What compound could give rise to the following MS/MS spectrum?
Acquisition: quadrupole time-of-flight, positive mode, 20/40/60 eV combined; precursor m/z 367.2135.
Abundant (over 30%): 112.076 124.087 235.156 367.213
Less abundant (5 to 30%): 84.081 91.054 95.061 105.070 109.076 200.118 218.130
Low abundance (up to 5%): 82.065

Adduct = [M+H]+
Formula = C21H26N4O2
Name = 3-phenyl-1-(4-{1H,4H,5H,6H,7H-pyrazolo[4,3-c]pyridine-5-carbonyl}piperidin-1-yl)propan-1-one
Smiles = C(=O)(CCc1ccccc1)N1CCC(C(=O)N2CCc3[nH]ncc3C2)CC1
